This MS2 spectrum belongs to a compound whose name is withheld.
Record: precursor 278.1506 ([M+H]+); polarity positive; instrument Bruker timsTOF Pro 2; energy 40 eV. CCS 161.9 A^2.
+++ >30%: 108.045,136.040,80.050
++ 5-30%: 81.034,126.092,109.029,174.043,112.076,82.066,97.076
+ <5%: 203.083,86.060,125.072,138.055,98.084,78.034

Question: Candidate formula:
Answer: C14H19N3O3
Question: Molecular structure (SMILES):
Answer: CN1CCOC2CN(C(=O)c3ocnc3C3CC3)CC21
